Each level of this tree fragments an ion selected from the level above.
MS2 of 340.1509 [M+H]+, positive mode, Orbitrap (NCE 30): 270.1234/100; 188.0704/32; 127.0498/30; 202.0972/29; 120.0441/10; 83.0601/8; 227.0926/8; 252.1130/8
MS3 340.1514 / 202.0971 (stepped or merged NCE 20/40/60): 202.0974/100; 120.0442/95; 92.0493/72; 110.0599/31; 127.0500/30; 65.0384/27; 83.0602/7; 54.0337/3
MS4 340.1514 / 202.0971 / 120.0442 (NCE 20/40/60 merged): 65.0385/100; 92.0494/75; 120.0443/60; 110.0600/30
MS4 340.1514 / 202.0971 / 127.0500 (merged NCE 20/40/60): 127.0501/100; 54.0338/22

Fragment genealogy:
C16H18N7O2+, minus C5H6N4O gives C11H12N3O+, minus C4H6N2 gives C7H6NO+
Q: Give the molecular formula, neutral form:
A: C16H17N7O2
Q: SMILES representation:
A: Cn1ccnc1C(=O)c1cccc(NC(=O)CCCn2cnnn2)c1
